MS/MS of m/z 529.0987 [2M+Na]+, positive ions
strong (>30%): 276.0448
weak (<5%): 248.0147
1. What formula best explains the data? C12H9F2NO3
2. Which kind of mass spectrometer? Bruker timsTOF Pro 2
3. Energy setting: 20/40/60 eV combined
4. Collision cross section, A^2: 224.0
